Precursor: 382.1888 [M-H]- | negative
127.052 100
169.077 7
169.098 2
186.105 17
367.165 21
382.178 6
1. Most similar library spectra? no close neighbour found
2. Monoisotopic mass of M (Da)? 383.1957
3. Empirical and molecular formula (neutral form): C20H25N5O3
4. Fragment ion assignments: 367.165 C19H21N5O3-, 186.105 C11H12N3-, 127.052 C5H7N2O2-
5. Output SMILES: CC1(C)NC(=O)N(CCCC(=O)NCCc2cnn(-c3ccccc3)c2)C1=O
6. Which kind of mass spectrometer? Bruker timsTOF Pro 2
7. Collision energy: 40 eV
8. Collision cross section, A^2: 200.4
